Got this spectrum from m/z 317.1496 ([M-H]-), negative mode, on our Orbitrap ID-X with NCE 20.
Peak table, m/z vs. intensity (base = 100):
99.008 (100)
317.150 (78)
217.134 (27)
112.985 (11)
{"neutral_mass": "318.1580", "candidate_formulas": "C13H26F3O3P (-0.9 ppm), C16H25F2O2P (+2.7 ppm), C17H22N2O4 (-3.4 ppm); 17 CHNOPSFCl formulas within 5 ppm", "formula": "C17H22N2O4", "smiles": "O=C(O)CCC(=O)Nc1ccccc1C(=O)N1CCCCCC1", "name": "4-[2-(1-azepanylcarbonyl)anilino]-4-oxobutanoic acid"}
